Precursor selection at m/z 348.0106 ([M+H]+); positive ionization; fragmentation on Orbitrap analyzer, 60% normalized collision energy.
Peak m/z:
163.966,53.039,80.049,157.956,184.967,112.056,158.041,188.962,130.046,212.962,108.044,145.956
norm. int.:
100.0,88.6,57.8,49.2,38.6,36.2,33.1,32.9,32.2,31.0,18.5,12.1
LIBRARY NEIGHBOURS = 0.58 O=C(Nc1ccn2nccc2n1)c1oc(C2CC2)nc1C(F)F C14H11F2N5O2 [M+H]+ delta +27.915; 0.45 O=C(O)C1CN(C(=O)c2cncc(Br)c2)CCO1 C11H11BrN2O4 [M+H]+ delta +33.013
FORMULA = C13H9Cl2F2N3O2
FRAGMENTS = 188.962 C6H3Cl2N2O+; 158.041 C7H6F2NO+; 145.956 C5H2Cl2N+; 130.046 C6H6F2N+; 112.056 C6H7FN+; 108.044 C6H6NO+; 80.049 C5H6N+
SMILES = O=C(Nc1ncc(Cl)cc1Cl)c1oc(C2CC2)nc1C(F)F
